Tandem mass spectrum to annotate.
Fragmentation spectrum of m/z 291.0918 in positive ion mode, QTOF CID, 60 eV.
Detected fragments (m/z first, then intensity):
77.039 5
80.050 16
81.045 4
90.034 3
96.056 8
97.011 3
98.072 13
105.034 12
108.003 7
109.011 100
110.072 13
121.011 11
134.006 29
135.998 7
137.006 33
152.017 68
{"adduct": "[M+H]+", "formula": "C13H14N4O2S", "smiles": "c1(SCC(N)=O)ccccc1C(=O)Nc1ccn(C)n1"}
